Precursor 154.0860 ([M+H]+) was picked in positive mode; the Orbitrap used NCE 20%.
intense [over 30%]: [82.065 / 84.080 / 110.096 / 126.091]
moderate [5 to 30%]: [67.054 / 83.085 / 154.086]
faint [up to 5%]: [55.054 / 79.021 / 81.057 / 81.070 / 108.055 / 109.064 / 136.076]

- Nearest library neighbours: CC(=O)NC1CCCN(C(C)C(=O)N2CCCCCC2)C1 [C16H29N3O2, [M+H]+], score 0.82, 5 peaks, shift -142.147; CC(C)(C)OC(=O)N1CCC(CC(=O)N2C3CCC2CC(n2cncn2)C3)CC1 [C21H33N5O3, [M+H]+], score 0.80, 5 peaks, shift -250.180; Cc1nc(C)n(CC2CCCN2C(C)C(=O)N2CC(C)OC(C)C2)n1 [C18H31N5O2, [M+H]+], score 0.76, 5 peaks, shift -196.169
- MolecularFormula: C8H11NO2
- SMILES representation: CCc1c(C(=O)O)ccn1C
- Record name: 2-ethyl-1-methyl-1H-pyrrole-3-carboxylic acid
